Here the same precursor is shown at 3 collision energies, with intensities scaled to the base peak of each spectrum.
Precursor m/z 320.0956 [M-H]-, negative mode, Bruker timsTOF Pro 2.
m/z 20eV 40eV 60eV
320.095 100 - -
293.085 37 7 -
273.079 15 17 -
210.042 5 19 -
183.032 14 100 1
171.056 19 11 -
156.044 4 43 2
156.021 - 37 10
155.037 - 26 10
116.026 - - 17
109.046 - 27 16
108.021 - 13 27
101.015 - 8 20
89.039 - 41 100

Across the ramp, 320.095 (C17H11FN5O-) is the base peak at the low end and 89.039 (C7H5-) at the high end.
fragments	293.085 C16H10FN4O-; 273.079 C16H9N4O-; 210.042 C10H4N5O-; 183.032 C9H3N4O-; 155.037 C8H3N4-; 109.046 C7H6F-; 108.021 C4H2N3O-; 101.015 C6HN2-
formula	C17H12FN5O
smiles	Cc1ccc(C(=O)Nc2cnn(-c3ncccc3C#N)c2)c(F)c1
